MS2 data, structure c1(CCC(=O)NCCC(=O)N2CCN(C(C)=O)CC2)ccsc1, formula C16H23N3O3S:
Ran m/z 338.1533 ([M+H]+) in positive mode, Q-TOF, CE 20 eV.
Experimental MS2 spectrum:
BEGIN PEAKS
210.059 [100]
129.103 [22]
338.153 [17]
200.140 [14]
183.113 [11]
168.047 [11]
139.021 [9]
END PEAKS
